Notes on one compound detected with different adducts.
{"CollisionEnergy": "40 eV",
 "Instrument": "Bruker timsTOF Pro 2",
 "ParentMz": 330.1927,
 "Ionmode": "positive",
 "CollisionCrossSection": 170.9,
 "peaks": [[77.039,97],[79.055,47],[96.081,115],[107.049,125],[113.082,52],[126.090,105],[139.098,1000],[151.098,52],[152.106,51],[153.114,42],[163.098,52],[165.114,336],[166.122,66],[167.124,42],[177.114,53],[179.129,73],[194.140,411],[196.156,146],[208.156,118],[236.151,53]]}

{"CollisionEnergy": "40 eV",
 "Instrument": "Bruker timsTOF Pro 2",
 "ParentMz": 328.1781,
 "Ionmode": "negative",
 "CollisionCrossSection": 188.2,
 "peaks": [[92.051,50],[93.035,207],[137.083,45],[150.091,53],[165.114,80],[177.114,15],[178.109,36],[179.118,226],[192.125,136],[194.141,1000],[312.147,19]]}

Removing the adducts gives 329.1854 from 330.1927 as [M+H]+, 329.1854 from 328.1781 as [M-H]-.
1. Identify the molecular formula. C17H23N5O2
2. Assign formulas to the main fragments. from the [M-H]- precursor, 194.141 C9H16N5-, 192.125 C9H14N5-, 165.114 C8H13N4-, 150.091 C9H12NO-, 93.035 C6H5O-
3. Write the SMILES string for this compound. CN(C)c1n[nH]c(C2CCN(C(=O)COc3ccccc3)CC2)n1
4. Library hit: 1-{4-[3-(dimethylamino)-1H-1,2,4-triazol-5-yl]piperidin-1-yl}-2-phenoxyethan-1-one
